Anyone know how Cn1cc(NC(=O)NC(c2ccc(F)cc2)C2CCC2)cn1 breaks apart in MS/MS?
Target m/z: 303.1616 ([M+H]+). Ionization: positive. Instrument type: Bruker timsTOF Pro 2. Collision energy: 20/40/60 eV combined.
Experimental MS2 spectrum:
303.1621 38%, 163.0926 25%, 141.0777 10%, 124.0515 83%, 109.0457 100%, 98.0720 3%, 97.0401 3%, 96.0561 3%, 83.0296 7%, 82.0525 3%, 81.0450 6%, 69.0449 4%
Collision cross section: 178.4
